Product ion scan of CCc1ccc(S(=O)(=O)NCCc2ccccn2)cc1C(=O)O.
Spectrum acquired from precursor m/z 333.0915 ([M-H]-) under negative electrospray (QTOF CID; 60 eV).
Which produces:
92.0500:999 103.0544:70 119.0504:37 119.0606:63 167.0174:58
